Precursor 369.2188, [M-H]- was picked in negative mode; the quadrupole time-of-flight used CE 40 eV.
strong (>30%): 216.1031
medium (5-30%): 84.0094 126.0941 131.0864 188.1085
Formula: C22H30N2O3
Smiles: O=C(CCC1CCC1)NC1CN(C(=O)c2cccc3c2CCCC3)CC1O
